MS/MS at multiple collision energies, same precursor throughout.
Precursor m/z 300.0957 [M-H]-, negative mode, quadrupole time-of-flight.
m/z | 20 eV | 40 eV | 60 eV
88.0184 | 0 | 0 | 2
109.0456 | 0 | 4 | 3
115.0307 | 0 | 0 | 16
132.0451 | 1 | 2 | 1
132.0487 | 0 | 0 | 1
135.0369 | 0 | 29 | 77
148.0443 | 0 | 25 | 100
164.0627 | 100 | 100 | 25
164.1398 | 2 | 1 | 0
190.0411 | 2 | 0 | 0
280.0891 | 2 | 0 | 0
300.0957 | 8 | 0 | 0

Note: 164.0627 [C8H7FN3-] is the top peak at low CE, replaced by 148.0443 [C8H5FN2-] once the energy is high.
fragments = 164.0627 C8H7FN3-; 148.0443 C8H5FN2-; 135.0369 C7H4FN2-; 115.0307 C7H3N2-
formula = C16H13F2N3O
smiles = O=C(Cc1ccccc1F)NCc1nc2cc(F)ccc2[nH]1
